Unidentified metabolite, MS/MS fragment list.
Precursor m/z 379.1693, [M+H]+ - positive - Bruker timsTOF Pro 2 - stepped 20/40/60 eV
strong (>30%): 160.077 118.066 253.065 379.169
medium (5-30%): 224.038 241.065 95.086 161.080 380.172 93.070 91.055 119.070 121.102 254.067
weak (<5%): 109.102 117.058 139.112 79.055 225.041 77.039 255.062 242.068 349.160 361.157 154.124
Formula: C19H26N2O4S
Smiles: CC(=O)N1CCc2ccc(S(=O)(=O)N3CCC4(CCOCC4)C3C)cc21
